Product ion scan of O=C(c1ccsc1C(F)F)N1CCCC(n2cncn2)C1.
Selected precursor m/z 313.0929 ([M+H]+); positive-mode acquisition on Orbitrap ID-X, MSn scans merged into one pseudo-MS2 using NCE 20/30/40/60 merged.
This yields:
high, over 30% | 160.9866 [C6H3F2OS+], 132.9918 [C5H3F2S+], 224.0540 [C11H11FNOS+], 244.0601 [C11H12F2NOS+], 293.0867 [C13H14FN4OS+]
mid, 5 to 30% | 122.0058 [C6H4NS+], 170.0070 [C7H5FNOS+], 142.9961 [C6H4FOS+], 86.9699, 313.0930 [C13H15F2N4OS+], 62.9699, 112.9855 [C5H2FS+]
